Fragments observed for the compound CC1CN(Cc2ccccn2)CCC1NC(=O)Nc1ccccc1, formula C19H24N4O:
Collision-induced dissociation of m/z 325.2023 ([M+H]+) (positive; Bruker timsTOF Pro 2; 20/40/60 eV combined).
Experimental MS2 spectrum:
dominant, above 30% of base peak	232.145 [C13H18N3O+]
intermediate, 5-30%	82.066 [C5H8N+] / 84.081 [C5H10N+] / 92.050 [C6H6N+] / 96.081 [C6H10N+] / 97.089 [C6H11N+] / 121.076 [C7H9N2+] / 153.103 [C8H13N2O+] / 189.139 [C12H17N2+] / 206.166 [C12H20N3+] / 325.203 [C19H25N4O+]
minor, below 5%	80.050 [C5H6N+] / 94.065 [C6H8N+] / 110.097 [C7H12N+] / 187.124 [C12H15N2+]
